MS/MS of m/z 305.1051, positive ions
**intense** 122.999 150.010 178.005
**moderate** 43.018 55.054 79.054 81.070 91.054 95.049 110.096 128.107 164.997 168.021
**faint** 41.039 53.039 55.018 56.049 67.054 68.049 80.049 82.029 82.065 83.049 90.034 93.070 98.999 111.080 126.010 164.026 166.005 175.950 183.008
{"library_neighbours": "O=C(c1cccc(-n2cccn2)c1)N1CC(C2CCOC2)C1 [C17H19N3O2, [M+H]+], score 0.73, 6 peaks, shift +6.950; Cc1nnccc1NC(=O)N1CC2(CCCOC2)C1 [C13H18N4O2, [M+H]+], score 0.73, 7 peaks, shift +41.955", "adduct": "[M+H]+", "formula": "C16H17ClN2O2", "fragments": "178.005 C9H5ClNO+; 150.010 C8H5ClN+; 81.070 C6H9+", "groups": "amide; benzene ring; indole; aryl chloride", "smiles": "O=C(c1cc2ccc(Cl)cc2[nH]1)N1CC(C2CCOC2)C1", "instrument": "Orbitrap ID-X", "collision_energy": "60% (normalized)"}
